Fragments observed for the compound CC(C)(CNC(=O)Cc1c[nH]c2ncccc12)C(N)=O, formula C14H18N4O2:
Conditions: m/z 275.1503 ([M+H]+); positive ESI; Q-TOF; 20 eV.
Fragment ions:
**above 30% of base peak** 159.0559 [C9H7N2O+],230.1286 [C13H16N3O+],258.1244 [C14H16N3O2+]
**5-30%** 72.0801 [C4H10N+],131.0607 [C8H7N2+],188.0826 [C10H10N3O+],275.1503 [C14H19N4O2+]
